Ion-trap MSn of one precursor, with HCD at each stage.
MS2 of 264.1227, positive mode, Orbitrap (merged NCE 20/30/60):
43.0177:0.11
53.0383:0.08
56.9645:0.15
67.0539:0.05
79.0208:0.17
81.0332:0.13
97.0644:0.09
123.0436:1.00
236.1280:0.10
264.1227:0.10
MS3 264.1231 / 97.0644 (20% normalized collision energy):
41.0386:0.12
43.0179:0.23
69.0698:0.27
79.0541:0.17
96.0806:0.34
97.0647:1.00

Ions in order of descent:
C14H18NO4+, minus C8H9NO3 gives C6H9O+
1. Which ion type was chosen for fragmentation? [M+H-H2O]+
2. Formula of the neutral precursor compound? C14H19NO5
3. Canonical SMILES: Cc1cc(C(=O)NCC2(C(=O)O)CCOCC2)c(C)o1
